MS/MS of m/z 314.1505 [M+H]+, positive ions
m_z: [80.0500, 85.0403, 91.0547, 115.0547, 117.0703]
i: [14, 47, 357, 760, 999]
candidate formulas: C17H19N3O3 (+1.9 ppm), C12H20ClN7O (+4.6 ppm), C15H16FN7 (-6.1 ppm); 35 CHNOPSFCl formulas within 10 ppm
formula: C17H19N3O3
precursor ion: C17H20N3O3+
fragments: 117.0703 C9H9+; 115.0547 C9H7+; 91.0547 C7H7+; 85.0403 C3H5N2O+
smiles: O=C(NC1COCC1Oc1cn[nH]c1)C1Cc2ccccc2C1
instrument: Bruker timsTOF Pro 2
collision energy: 60 eV
ccs: 169.5
